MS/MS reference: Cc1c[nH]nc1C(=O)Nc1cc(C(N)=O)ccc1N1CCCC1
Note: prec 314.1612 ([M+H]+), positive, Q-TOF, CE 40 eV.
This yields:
95.061 21
109.040 100 [C5H5N2O+]
159.092 4 [C10H11N2+]
161.108 10 [C10H13N2+]
163.124 26 [C10H15N2+]
164.083 6 [C8H10N3O+]
189.103 12 [C11H13N2O+]
204.114 11 [C11H14N3O+]
206.129 34 [C11H16N3O+]
215.082 5 [C12H11N2O2+]
297.134 12 [C16H17N4O2+]
